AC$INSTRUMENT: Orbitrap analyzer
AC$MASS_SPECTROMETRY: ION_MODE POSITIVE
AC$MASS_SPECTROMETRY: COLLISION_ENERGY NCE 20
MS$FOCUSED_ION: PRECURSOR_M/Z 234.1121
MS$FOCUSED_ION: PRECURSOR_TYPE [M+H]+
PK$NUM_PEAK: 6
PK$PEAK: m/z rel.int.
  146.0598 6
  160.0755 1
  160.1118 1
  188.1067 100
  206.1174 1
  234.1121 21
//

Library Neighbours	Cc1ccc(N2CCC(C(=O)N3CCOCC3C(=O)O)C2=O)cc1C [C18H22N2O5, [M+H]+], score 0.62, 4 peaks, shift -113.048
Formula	C13H15NO3
Smiles	Cc1ccc(N2CCC(C(=O)O)C2=O)cc1C
